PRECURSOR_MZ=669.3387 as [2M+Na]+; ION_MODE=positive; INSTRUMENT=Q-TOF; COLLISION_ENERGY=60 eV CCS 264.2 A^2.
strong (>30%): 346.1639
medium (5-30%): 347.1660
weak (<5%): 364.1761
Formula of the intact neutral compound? C18H21N5O. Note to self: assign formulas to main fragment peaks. 346.1639 C18H21N5NaO+.
